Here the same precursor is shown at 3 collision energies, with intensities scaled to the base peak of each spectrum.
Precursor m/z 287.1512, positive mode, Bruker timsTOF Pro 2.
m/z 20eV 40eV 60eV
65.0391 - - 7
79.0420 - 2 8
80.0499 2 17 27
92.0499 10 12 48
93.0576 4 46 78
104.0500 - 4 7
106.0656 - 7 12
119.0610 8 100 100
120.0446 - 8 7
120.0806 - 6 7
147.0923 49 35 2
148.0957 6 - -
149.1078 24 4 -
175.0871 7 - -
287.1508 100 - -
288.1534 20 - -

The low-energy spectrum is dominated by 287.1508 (C15H19N4O2+), the high-energy spectrum by 119.0610 (C7H7N2+).
Q: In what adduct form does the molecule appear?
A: [M+H]+
Q: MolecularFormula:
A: C15H18N4O2
Q: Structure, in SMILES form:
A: Cc1noc(C)c1NC(=O)N(Cc1ccncc1)C1CC1
